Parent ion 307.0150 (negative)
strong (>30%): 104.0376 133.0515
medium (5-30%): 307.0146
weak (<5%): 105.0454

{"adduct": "[M-H]-", "formula": "C13H10Cl2N4O", "groups": "phenol; aniline nitrogen; benzene ring; aryl chloride", "smiles": "Oc1c(Cl)cc(Cl)cc1CNc1ccc2n[nH]nc2c1", "instrument": "Orbitrap ID-X", "collision_energy": "NCE 20/30/60 merged"}
